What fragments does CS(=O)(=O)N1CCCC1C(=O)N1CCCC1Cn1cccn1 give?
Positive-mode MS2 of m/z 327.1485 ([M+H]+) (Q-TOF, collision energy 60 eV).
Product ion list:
# >30%
70.067 [C4H8N+], 84.082 [C5H10N+], 112.077 [C6H10NO+], 148.044 [C5H10NO2S+]
# 5-30%
82.066 [C5H8N+], 134.096 [C9H12N+], 151.124 [C9H15N2+], 179.119 [C10H15N2O+]
# <5%
68.050 [C4H6N+], 78.987 [CH3O2S+], 96.046, 106.066 [C7H8N+], 110.061 [C6H8NO+], 110.098 [C7H12N+], 137.071 [C7H9N2O+]
Ion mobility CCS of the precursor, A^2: 168.5
